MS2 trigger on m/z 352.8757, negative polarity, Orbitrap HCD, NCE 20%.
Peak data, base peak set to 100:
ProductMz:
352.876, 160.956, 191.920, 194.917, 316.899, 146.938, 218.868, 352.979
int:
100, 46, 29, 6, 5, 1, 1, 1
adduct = [M-H]-
neutral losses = ClH (hydrogen chloride) to 316.899
formula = C12H6Cl4O2S
smiles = Oc1c(Cl)cc(Cl)cc1Sc1cc(Cl)cc(Cl)c1O
name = bithionol
